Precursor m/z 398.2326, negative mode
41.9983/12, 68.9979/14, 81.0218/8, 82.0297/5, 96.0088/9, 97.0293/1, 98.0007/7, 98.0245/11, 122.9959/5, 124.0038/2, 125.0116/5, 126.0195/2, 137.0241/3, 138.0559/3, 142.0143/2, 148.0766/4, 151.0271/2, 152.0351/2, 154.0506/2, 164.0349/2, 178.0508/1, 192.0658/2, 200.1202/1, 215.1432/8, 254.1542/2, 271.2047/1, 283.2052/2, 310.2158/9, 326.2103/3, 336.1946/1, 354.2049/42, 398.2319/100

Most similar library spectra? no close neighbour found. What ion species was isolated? [M-H]-. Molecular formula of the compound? C24H33NO4. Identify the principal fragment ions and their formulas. 98.0245 C4H4NO2-, 68.9979 C3HO2-, 41.9983 CNO-. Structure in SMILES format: C12CCC(C)CC1C=CC(C=CC=CC)C2(C)C(O)=C1C(=O)NC(C(C)O)C1=O. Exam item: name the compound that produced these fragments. Altersetin. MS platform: Orbitrap ID-X. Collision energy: stepped or merged NCE 20/45/60.
